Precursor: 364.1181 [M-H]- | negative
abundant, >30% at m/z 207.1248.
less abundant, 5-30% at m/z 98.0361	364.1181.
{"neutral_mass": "365.1255", "formula": "C16H20ClN5O3", "fragments": "207.1248 C10H15N4O-; 98.0361 C3H4N3O-", "smiles": "Cn1c(C2C(C3CC3)CCN2C(=O)NCc2ccc(Cl)o2)n[nH]c1=O", "instrument": "Bruker timsTOF Pro 2", "collision_energy": "stepped 20/40/60 eV", "ccs": "187.7"}
